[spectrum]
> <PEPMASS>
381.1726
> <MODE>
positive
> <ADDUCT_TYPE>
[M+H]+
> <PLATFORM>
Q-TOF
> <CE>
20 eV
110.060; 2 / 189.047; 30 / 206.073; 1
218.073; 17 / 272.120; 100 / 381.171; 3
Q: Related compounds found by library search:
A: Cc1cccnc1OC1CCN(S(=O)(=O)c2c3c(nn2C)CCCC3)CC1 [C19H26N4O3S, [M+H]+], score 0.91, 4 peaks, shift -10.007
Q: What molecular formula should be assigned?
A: C21H21FN4O2
Q: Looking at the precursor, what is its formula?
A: C21H22FN4O2+
Q: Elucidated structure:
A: O=C(c1ccn(-c2ccccc2F)n1)N1CCC(Oc2ncccc2C)CC1
